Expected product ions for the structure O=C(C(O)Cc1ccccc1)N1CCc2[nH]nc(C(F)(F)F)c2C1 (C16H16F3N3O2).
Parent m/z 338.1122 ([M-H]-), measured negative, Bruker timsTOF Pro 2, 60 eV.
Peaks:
72.008 ... 0.075 = C2H2NO2-
73.007 ... 0.089
91.029 ... 0.039 = C5H3N2-
93.014 ... 0.258
95.029 ... 0.070
102.034 ... 0.047
113.020 ... 0.125
122.041 ... 0.053
123.036 ... 0.179 = C6H4FN2-
139.032 ... 0.027
141.027 ... 0.035 = C6H3F2N2-
143.043 ... 0.171 = C6H5F2N2-
148.026 ... 0.037 = C5H3F3N2-
150.047 ... 0.121 = C7H5FN3-
161.033 ... 1.000 = C6H4F3N2-
163.048 ... 0.086 = C6H6F3N2-
169.045 ... 0.159
170.053 ... 0.098 = C7H6F2N3-
188.045 ... 0.031 = C7H5F3N3-
190.060 ... 0.154 = C7H7F3N3-
CCS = 179.8
